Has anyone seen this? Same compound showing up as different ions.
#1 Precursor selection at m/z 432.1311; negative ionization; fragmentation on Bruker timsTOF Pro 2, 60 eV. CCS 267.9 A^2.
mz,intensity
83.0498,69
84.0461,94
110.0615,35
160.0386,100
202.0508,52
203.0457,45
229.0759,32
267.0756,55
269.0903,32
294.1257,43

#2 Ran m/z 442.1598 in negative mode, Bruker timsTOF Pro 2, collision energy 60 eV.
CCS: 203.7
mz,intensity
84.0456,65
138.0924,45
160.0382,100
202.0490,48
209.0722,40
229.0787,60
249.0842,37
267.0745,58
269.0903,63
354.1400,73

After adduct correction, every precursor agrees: 397.1617 from 432.1311 as [M+Cl]-, 397.1616 from 442.1598 as [M+HCOO]-.
Question: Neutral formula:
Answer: C19H22F3N3O3
Question: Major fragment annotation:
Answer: from the [M+Cl]- precursor, 269.0903 C13H12F3N2O-, 160.0386 C7H5F3N-, 110.0615 C6H8NO-, 84.0461 C4H6NO-, 83.0498 C5H7O-
Question: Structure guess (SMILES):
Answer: CC(=O)Nc1cc(C(=O)N2CCC(NC(=O)C3CC3)CC2)cc(C(F)(F)F)c1
